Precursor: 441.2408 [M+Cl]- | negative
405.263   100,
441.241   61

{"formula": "C24H38O5", "neutral_losses": "ClH (hydrogen chloride) to 405.263", "rdbe": "6", "class": "Lipids and lipid-like molecules / Steroids and steroid derivatives", "smiles": "C1(=O)CC2CC(O)CCC2(C)C2CC(O)C3(C)C(C(C)CCC(=O)O)CCC3C12", "name": "3alpha,12alpha-Dihydroxy-7-ketocholanic acid", "instrument": "Orbitrap ID-X", "collision_energy": "20% (normalized)"}
